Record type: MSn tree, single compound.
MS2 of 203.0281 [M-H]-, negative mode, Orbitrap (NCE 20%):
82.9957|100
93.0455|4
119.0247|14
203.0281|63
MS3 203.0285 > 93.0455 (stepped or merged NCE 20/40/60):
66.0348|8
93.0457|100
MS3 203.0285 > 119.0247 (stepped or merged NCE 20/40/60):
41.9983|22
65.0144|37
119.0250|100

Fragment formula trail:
C10H7N2OS- -(C5H2OS)-> C5H5N2-
C10H7N2OS- -(C4H4S)-> C6H3N2O-
Formula	C10H8N2OS
Smiles	O=C(Nc1cccnc1)c1cccs1
